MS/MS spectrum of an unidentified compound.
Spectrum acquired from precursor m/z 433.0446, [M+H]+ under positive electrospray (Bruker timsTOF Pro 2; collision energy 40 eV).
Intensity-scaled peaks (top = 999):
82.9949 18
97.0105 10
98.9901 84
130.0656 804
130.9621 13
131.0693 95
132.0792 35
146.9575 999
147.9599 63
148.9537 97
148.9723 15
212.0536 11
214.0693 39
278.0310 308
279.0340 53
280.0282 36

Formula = C20H17ClN2O3S2
Smiles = O=C(Nc1ccccc1Cl)C1Cc2ccccc2CN1S(=O)(=O)c1cccs1
